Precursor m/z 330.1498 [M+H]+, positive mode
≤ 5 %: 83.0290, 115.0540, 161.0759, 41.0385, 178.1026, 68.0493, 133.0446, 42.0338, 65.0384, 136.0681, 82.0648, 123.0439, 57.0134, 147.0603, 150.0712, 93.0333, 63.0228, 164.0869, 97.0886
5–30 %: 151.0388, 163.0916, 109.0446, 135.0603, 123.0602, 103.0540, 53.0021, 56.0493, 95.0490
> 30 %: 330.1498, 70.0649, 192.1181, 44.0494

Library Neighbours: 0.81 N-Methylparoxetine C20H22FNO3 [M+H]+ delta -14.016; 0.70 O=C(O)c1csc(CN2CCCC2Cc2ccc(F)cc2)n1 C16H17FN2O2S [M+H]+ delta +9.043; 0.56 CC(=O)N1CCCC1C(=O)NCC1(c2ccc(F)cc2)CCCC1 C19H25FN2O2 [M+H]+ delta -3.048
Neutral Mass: 329.1427
Formula: C19H20FNO3
Precursor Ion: C19H21FNO3+
Fragments: 192.1181 C12H15FN+; 163.0916 C11H12F+; 151.0388 C8H7O3+; 70.0649 C4H8N+; 44.0494 C2H6N+
Rdbe: 10
Class: Organoheterocyclic compounds > Piperidines > Phenylpiperidines
Smiles: Fc1ccc(C2CCNCC2COc2ccc3c(c2)OCO3)cc1
Name: paroxetine
Instrument: Orbitrap ID-X, MSn scans merged into one pseudo-MS2
Collision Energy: NCE 20/40/45/60 merged
